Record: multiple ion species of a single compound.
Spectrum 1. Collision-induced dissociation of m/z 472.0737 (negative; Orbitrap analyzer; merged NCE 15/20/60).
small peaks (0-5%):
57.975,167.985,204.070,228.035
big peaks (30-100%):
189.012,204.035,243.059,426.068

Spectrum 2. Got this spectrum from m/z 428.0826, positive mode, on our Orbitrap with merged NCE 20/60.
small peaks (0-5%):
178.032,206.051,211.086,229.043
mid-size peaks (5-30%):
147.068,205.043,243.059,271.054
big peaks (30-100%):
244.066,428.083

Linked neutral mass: 427.0755 from 472.0737 as [M+HCOO]-, 427.0753 from 428.0826 as [M+H]+
- Deduce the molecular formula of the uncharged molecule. C21H18ClN3O3S
- Which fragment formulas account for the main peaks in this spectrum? from the [M+HCOO]- precursor, 426.068 C21H17ClN3O3S-; 167.985 C7H3ClNO2-
- SMILES: COc1ccc(-c2cn3c(CC(=O)Nc4ccc(OC)c(Cl)c4)csc3n2)cc1
